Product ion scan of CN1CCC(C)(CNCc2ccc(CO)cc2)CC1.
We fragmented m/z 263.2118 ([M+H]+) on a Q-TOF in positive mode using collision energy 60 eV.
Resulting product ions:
- intense (over 30%): 77.0388 91.0546 98.0967 126.1280
- moderate (5 to 30%): 82.0657 83.0732 93.0702 96.0810
CCS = 161.1
